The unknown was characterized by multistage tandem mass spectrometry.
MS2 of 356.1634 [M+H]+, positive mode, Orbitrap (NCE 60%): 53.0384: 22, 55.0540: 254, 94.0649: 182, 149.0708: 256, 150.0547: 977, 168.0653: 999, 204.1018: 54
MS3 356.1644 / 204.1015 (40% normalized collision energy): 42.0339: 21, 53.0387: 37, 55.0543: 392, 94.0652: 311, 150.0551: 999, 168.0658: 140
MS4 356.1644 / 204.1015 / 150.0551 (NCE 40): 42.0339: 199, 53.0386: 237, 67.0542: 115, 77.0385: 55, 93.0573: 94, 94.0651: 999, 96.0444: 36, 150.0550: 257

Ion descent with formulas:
C16H26N3O4S+, minus C4H12N2O2S gives C12H14NO2+, minus C4H6 gives C8H8NO2+
formula	C16H25N3O4S
smiles	Cc1cc(C)n(CC2CC2)c(=O)c1C(=O)NCCS(=O)(=O)N(C)C
